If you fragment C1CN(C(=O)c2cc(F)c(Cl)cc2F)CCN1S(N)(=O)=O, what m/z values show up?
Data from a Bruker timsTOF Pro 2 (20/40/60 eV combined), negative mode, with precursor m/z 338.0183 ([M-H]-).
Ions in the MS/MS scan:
Abundant [> 30 %]: 146.9822 [C6H2ClF2-] / 338.0184 [C11H11ClF2N3O3S-]
Less abundant [5–30 %]: 77.9660 [NO2S-] / 126.9758 [C6HClF-] / 259.0458 [C11H10ClF2N2O-]
Low abundance [≤ 5 %]: 216.0032 [C9H5ClF2NO-] / 318.0121 [C11H10ClFN3O3S-]
CCS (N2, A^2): 173.8
